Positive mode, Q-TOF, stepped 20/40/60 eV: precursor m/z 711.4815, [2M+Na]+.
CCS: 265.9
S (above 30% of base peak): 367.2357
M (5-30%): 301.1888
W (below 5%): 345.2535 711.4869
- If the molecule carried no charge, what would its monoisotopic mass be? 344.2464
- Which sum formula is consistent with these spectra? C21H32N2O2
- Substructure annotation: amide; piperidine
- Inferred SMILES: CC(C)N(CC1CC2C=CC1C2)C(=O)C1CCN(C(=O)C2CC2)CC1
